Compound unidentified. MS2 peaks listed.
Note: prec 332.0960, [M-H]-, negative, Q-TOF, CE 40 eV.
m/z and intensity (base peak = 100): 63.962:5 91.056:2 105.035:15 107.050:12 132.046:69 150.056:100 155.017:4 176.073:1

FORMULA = C17H19NO4S
GROUPS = amide; phenol; benzene ring
NAME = 2-hydroxy-5-methyl-N-(2-phenylmethanesulfonylethyl)benzamide
SMILES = Cc1ccc(O)c(C(=O)NCCS(=O)(=O)Cc2ccccc2)c1
